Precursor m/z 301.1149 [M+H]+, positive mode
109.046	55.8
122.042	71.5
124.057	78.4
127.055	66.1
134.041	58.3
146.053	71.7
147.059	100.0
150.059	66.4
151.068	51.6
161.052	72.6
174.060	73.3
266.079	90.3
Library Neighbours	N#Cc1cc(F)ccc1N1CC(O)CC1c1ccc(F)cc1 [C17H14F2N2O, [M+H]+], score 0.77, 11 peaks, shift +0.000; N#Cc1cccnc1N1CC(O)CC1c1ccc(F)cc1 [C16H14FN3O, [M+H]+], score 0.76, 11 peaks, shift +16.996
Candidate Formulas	C17H14F2N2O (+0.7 ppm), C12H20N4OS2 (-0.8 ppm), C17H17FN2S (-6.7 ppm); 44 CHNOPSFCl formulas within 10 ppm
Formula	C17H14F2N2O
Smiles	N#Cc1c(F)cccc1N1CC(O)CC1c1cccc(F)c1
Instrument	Bruker timsTOF Pro 2
Collision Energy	40 eV
Ccs	162.8
